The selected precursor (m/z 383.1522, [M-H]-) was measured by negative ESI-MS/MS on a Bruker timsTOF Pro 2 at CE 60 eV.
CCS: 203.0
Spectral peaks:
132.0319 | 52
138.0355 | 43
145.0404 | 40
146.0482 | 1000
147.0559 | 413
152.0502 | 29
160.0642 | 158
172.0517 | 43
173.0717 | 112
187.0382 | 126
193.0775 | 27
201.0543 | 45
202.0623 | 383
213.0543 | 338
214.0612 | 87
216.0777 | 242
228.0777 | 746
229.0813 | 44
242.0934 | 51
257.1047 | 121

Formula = C20H21FN4O3
Groups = amide; methoxy; aniline nitrogen; benzene ring; piperazine; imidazole; aryl fluoride
Smiles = COc1cc(F)ccc1N1CCN(C(=O)c2ccc3[nH]c(=O)n(C)c3c2)CC1
Name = 6-[4-(4-fluoro-2-methoxyphenyl)piperazine-1-carbonyl]-1-methyl-2,3-dihydro-1H-1,3-benzodiazol-2-one
